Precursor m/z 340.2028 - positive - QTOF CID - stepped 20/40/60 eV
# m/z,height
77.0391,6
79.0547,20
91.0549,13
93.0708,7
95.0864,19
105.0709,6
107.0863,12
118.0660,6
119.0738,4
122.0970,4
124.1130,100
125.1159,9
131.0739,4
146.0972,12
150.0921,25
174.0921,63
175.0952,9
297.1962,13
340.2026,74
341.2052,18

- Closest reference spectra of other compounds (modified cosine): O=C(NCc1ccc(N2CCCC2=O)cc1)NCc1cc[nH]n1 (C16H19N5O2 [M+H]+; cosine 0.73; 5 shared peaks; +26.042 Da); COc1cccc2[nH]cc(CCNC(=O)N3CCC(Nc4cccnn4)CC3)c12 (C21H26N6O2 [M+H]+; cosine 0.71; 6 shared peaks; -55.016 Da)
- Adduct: [M+H]+
- Neutral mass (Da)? 339.1947
- Molecular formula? C20H25N3O2
- Motif-indicating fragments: 91.0549 = benzyl/tropylium
- Can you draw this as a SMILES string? O=C(NCc1cccc(N2CCCC2=O)c1)N1CC2CC=CCC2C1
